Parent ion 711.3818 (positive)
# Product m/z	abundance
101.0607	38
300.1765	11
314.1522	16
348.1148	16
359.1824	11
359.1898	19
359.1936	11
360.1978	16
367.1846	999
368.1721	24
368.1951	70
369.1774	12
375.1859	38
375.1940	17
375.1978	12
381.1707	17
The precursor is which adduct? [2M+Na]+. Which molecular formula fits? C17H24N6O2. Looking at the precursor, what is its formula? C34H48N12NaO4+. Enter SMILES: COCc1nn(C)cc1C(=O)N1CCCC1c1ccc(N(C)C)nn1. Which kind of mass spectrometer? Bruker timsTOF Pro 2. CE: 40 eV. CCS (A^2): 256.5.
